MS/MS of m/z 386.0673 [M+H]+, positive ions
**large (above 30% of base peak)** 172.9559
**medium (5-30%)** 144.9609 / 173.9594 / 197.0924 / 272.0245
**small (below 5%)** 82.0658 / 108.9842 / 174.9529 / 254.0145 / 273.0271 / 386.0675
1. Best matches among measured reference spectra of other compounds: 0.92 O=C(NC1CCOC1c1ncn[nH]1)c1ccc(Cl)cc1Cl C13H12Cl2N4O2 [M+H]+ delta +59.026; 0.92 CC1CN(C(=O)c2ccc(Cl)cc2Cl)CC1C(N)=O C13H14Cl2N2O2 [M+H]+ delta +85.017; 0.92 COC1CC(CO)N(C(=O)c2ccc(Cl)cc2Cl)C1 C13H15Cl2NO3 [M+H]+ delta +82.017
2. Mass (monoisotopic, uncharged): 385.0596
3. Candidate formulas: C16H17Cl2N3O4 (+1.1 ppm), C18H15F4NS2 (+4.7 ppm), C14H18F3NO4S2 (-7.6 ppm), C13H16ClF3N3O3P (+7.9 ppm); 174 CHNOPSFCl formulas within 10 ppm
4. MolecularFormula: C16H17Cl2N3O4
5. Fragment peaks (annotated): 272.0245 C12H12Cl2NO2+, 172.9559 C7H3Cl2O+, 144.9609 C6H3Cl2+
6. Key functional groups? amide, methoxy, benzene ring, aryl chloride
7. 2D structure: COCc1noc(C2(NC(=O)c3ccc(Cl)cc3Cl)CCOCC2)n1
8. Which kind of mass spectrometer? Bruker timsTOF Pro 2
9. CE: 20/40/60 eV combined
10. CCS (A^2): 185.8
